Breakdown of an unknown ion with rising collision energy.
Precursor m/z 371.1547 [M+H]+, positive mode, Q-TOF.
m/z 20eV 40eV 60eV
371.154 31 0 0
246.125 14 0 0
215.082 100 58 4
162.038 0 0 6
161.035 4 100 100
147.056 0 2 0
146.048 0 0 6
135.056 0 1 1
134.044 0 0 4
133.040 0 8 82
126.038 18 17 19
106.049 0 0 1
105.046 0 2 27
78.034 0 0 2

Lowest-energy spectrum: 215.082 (C12H11N2O2+) on top. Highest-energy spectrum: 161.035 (C8H5N2O2+) on top.
1. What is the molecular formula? C19H22N4O2S
2. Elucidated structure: Cc1csc(CCN(C)C(=O)c2ccc3c(c2)[nH]c(=O)n3CC2CC2)n1
